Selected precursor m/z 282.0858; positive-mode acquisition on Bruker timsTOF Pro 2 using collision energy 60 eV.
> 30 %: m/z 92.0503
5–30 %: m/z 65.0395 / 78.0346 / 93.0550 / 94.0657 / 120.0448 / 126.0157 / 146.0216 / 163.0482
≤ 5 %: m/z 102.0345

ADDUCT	[M+H]+
FORMULA	C13H10F3N3O
GROUPS	amide; pyridine; trifluoromethyl
SMILES	Cc1ncccc1C(=O)Nc1cc(C(F)(F)F)ccn1
